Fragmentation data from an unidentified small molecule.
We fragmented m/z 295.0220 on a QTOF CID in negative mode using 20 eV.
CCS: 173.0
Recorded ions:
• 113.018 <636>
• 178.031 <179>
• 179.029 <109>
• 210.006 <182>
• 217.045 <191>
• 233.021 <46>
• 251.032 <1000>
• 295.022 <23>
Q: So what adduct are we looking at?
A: [M-H]-
Q: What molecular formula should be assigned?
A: C12H12N2O3S2
Q: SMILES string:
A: Cc1cc(C(=O)NCc2nc(C(=O)O)cs2)c(C)s1
